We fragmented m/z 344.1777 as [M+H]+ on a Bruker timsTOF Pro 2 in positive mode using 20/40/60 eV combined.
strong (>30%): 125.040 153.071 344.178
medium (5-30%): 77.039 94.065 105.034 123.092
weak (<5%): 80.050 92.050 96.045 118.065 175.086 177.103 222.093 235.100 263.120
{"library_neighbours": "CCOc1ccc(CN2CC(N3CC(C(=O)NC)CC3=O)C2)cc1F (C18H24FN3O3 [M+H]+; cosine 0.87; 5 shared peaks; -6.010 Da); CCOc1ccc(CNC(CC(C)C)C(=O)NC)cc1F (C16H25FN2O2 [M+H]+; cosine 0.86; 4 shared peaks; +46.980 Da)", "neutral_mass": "343.1696", "formula": "C19H22FN3O2", "fragments": "263.120 C14H16FN2O2+; 153.071 C9H10FO+; 125.040 C7H6FO+; 123.092 C7H11N2+; 105.034 C7H5O+; 96.045 C5H6NO+; 94.065 C6H8N+; 77.039 C6H5+", "smiles": "CCOc1ccc(CNC2CC(=O)N(C)C2c2cccnc2)cc1F", "name": "(4R,5S)-4-{[(4-ethoxy-3-fluorophenyl)methyl]amino}-1-methyl-5-(pyridin-3-yl)pyrrolidin-2-one"}
